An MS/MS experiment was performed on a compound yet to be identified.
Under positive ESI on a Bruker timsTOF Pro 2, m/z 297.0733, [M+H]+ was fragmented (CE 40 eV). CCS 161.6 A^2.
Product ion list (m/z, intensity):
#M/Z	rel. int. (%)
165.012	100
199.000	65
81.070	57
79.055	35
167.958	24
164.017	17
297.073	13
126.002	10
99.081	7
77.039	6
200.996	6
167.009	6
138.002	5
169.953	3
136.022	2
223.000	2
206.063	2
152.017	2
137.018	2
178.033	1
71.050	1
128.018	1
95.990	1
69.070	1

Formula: C13H16N2O2S2
Smiles: Cn1c(SCC2CCCCO2)nc2ccsc2c1=O
